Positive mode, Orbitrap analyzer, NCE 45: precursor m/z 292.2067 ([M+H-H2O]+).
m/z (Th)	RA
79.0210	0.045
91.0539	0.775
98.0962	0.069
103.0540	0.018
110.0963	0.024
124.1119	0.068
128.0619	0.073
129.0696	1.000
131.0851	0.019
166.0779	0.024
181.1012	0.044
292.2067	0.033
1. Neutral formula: C21H27NO
2. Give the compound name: Diphenidol
3. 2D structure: OC(CCCN1CCCCC1)(c1ccccc1)c1ccccc1
